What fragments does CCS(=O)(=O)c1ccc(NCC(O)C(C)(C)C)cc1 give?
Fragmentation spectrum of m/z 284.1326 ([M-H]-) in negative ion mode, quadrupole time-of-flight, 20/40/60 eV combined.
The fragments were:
{"peak_list": {"63.9620": [8, "O2S-"], "76.0326": [6, "C6H4-"], "93.0011": [17, "C2H5O2S-"], "107.0375": 2, "120.0443": 3, "121.0533": 5, "139.9930": [44, "C6H4O2S-"], "141.0017": [4, "C6H5O2S-"], "155.0064": [2, "C6H5NO2S-"], "169.0324": [100, "C8H9O2S-"], "171.0485": [9, "C8H11O2S-"], "184.0439": [4, "C8H10NO2S-"], "198.0588": [27, "C9H12NO2S-"], "282.1178": 2, "284.1328": [75, "C14H22NO3S-"]}}
